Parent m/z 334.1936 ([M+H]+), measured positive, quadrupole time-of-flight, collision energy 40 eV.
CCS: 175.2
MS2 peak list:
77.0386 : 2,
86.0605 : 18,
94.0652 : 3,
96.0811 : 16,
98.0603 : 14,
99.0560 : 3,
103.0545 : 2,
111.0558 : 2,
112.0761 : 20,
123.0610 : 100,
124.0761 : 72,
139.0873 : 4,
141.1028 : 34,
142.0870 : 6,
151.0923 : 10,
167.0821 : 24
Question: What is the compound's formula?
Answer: C18H24FN3O2
Question: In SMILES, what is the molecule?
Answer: Cc1cc(F)ccc1CC(C)NC(=O)N1CC(N2CCCC2=O)C1
